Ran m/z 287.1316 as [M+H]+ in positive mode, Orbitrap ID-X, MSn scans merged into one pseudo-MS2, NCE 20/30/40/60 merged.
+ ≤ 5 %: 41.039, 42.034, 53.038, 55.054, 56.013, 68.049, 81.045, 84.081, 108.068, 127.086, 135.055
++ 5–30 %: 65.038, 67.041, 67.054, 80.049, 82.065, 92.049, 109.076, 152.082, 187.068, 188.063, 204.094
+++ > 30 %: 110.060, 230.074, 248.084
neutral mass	286.1241
formula	C12H16F2N4O2
fragments	230.074 C9H10F2N3O2+, 110.060 C6H8NO+, 67.054 C5H7+
smiles	O=C(NC1CC1)N1CCC(c2noc(C(F)F)n2)CC1
